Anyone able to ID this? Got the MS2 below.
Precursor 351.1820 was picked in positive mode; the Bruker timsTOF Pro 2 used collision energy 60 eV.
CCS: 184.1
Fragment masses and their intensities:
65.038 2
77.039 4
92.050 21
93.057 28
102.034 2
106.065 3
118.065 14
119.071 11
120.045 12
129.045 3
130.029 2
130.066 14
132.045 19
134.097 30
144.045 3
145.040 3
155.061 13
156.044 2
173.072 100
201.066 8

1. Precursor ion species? [M+H]+
2. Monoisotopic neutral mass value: 350.1743
3. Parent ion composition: C20H23N4O2+
4. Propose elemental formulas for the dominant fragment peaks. 173.072 C10H9N2O+; 134.097 C9H12N+; 132.045 C8H6NO+; 93.057 C6H7N+; 92.050 C6H6N+
5. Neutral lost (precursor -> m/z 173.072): C10H14N2O
6. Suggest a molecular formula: C20H22N4O2
7. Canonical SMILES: CCCC(NC(=O)CCc1nc2ccccc2c(=O)[nH]1)c1ccccn1
